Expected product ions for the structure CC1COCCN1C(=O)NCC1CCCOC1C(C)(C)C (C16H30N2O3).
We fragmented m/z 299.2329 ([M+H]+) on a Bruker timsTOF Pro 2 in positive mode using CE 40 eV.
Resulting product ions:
below 5%	84.0815, 85.0651, 99.0812, 154.1594
5-30%	71.0498, 81.0702, 95.0863, 100.0761, 145.0983, 155.1440
above 30% of base peak	70.0291, 72.0446, 102.0919, 128.0713
